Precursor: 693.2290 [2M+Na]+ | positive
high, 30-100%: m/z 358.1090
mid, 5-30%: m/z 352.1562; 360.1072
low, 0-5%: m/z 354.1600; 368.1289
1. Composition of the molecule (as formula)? C17H21NO4S
2. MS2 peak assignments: 358.1090 C17H21NNaO4S+
3. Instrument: Bruker timsTOF Pro 2
4. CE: 40 eV
5. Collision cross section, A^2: 256.4
